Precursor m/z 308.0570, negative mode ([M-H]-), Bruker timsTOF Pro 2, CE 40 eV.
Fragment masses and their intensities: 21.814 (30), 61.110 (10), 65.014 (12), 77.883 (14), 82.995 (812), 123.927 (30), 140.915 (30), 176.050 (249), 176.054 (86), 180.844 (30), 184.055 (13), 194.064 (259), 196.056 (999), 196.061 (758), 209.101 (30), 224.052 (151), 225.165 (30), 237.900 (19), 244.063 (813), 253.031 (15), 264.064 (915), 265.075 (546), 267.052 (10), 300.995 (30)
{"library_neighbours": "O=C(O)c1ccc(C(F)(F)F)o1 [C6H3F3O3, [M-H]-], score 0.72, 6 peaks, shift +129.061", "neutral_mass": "309.0646", "formula": "C12H14F3NO3S", "fragments": "194.064 C10H12NOS-; 176.054 C10H10NS-", "smiles": "CCC(C)C(NC(=O)c1ccc(C(=O)O)s1)C(F)(F)F"}
